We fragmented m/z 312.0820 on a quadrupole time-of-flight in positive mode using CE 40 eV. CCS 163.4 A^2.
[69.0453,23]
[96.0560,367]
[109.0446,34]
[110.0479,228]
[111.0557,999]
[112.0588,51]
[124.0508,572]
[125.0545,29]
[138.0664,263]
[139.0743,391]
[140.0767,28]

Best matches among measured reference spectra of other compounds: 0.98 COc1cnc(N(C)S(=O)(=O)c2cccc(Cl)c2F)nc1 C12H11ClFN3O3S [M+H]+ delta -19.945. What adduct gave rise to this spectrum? [M+H]+. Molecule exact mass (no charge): 311.0740. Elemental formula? C13H14FN3O3S. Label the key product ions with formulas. 138.0664 C6H8N3O+, 124.0508 C5H6N3O+, 111.0557 C5H7N2O+, 110.0479 C5H6N2O+, 96.0560 C4H6N3+. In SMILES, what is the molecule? COc1cnc(N(C)S(=O)(=O)c2cccc(F)c2C)nc1.
